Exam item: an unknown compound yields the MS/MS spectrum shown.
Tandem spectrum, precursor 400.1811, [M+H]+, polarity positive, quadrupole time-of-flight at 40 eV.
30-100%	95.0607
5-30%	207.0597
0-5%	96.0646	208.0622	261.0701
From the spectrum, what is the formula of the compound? C20H25N5O2S
Can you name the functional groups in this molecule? amide, thiophene, pyrazole, pyrimidine
What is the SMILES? CCN(Cc1cnn(C)c1)C(=O)CCn1cnc2sc3c(c2c1=O)CCCC3
